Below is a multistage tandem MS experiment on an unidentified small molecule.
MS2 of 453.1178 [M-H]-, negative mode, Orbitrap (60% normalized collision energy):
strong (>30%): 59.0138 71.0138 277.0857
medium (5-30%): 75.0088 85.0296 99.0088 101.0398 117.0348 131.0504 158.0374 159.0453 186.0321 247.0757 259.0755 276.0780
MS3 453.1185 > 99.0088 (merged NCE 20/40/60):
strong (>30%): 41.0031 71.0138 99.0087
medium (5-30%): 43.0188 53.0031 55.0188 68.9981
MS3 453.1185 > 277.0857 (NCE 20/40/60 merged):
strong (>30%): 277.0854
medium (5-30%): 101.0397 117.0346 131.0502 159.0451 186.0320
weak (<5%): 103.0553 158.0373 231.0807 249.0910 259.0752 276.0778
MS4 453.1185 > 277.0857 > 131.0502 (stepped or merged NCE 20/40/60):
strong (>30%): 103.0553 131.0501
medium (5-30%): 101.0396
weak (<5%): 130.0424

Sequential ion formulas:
C24H21O9- -(C20H18O6)-> C4H3O3-
C24H21O9- -(C6H8O6)-> C18H13O3-
{"formula": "C24H22O9", "smiles": "O=C(O)C1OC(Oc2c(-c3ccccc3)cc(O)c(-c3ccccc3)c2O)C(O)C(O)C1O", "name": "Echoside C"}
